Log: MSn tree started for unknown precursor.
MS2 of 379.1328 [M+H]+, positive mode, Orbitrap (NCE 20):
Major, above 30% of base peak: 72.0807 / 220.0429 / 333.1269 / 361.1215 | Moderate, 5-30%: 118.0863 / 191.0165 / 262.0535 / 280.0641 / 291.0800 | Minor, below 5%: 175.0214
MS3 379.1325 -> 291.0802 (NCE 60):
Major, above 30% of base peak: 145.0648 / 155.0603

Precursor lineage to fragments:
C18H23N2O5S+ -(C4H8O2)-> C14H15N2O3S+
Question: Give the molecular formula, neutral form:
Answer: C18H22N2O5S
Question: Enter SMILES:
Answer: c12ccccc1ccc(S(=O)(=O)NCCC(=O)NCC(C)(C)C(=O)O)c2
Question: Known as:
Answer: 2,2-dimethyl-3-[3-(naphthalene-2-sulfonamido)propanamido]propanoic acid
